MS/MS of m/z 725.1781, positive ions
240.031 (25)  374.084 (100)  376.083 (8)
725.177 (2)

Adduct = [2M+Na]+
Formula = C17H18FNO4S
Precursor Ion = C34H36F2N2NaO8S2+
Instrument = Bruker timsTOF Pro 2
Collision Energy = stepped 20/40/60 eV
Ccs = 258.5
